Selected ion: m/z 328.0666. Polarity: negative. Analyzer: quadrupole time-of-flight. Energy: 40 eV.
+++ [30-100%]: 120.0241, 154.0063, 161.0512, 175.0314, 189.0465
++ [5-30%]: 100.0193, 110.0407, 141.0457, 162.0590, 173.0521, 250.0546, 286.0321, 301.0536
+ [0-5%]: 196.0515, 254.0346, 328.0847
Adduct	[M-H]-
Precursor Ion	C17H12ClFN3O-
Formula	C17H13ClFN3O
Name	3-chloro-N-[1-(2-fluorophenyl)-5-methyl-1H-pyrazol-4-yl]benzamide
Smiles	Cc1c(NC(=O)c2cccc(Cl)c2)cnn1-c1ccccc1F
